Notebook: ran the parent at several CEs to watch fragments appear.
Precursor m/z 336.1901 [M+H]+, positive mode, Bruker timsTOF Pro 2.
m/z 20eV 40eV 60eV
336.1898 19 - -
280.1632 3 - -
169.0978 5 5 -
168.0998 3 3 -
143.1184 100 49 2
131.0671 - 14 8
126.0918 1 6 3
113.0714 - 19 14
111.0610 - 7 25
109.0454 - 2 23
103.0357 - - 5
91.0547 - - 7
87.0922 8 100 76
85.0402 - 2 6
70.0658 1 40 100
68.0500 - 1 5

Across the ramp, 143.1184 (C7H15N2O+) is the base peak at the low end and 70.0658 (C4H8N+) at the high end.
Which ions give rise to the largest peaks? 143.1184 C7H15N2O+; 131.0671 C7H9F2+; 113.0714 C5H9N2O+; 111.0610 C7H8F+; 87.0922 C4H11N2+; 70.0658 C4H8N+. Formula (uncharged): C15H24F3N3O2. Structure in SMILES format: CCC(=O)N1CCC(NC(=O)NC2CCCC(C(F)(F)F)C2)C1.
